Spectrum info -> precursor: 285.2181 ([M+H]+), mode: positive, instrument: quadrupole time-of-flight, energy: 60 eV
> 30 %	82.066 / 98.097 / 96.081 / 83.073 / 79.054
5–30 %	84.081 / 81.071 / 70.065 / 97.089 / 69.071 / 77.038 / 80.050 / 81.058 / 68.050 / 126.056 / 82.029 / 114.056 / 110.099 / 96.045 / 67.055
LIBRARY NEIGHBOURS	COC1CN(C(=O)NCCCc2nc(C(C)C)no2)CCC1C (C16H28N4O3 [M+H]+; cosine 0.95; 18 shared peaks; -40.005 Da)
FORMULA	C15H28N2O3
NAME	N-[(5,5-dimethyloxolan-2-yl)methyl]-3-methoxy-4-methylpiperidine-1-carboxamide
SMILES	COC1CN(C(=O)NCC2CCC(C)(C)O2)CCC1C
